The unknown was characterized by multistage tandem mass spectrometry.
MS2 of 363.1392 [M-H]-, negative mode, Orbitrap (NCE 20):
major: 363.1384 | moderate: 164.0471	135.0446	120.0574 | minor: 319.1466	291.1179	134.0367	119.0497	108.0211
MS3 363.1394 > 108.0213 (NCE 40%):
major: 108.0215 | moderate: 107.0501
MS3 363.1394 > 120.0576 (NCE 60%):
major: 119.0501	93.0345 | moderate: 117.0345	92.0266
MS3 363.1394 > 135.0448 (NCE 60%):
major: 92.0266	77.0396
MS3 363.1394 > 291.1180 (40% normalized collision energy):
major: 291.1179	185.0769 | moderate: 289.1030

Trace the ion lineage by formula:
C23H20FO3- -(C15H12FO2)-> C8H8O-
C23H20FO3- -(C15H13FO)-> C8H7O2-
C23H20FO3- -(FH5O3)-> C23H15-
- Assigned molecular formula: C23H21FO3
- Identify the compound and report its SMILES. Cc1ccc(-c2ccc(F)cc2COc2ccc(CCC(=O)O)cc2)cc1
